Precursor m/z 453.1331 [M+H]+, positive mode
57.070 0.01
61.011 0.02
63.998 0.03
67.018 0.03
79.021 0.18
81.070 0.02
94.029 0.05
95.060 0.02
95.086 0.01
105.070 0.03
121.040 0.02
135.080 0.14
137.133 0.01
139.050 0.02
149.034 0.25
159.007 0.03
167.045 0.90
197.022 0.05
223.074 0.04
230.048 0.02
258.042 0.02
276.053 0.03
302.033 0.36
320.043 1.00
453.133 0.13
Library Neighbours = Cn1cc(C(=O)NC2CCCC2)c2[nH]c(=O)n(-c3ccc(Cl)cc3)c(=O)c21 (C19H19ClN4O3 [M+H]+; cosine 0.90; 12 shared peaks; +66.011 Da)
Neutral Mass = 452.1251
Candidate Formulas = C23H21ClN4O4 (+1.5 ppm), C17H22F6O7 (-2.5 ppm), C21H17F5N4O2 (-3.0 ppm), C21H17FN6O5 (+3.0 ppm), C24H22ClFN4S (+4.5 ppm); 156 CHNOPSFCl formulas within 5 ppm
Formula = C23H21ClN4O4
Smiles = O=c1c2c([nH]c(=O)n1-c1ccc(Cl)cc1)c(C(=O)NCCc1ccccc1OC)cn2C
Instrument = Orbitrap ID-X
Collision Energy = NCE 20/30/60 merged
